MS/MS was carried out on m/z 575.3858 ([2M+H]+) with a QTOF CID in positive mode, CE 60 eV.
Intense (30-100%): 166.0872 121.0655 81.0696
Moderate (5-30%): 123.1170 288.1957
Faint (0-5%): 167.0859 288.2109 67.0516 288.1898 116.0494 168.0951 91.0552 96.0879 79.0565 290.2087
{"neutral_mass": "287.1885", "formula": "C18H25NO2", "fragments": "288.1957 C18H26NO2+, 166.0872 C9H12NO2+, 123.1170 C9H15+, 121.0655 C8H9O+, 81.0696 C6H9+", "diagnostic_ions": "121.0655 = methoxybenzyl", "smiles": "COc1ccc(CC(=O)NC(C)C2CC3CCC2C3)cc1", "name": "N-(1-{bicyclo[2.2.1]heptan-2-yl}ethyl)-2-(4-methoxyphenyl)acetamide"}
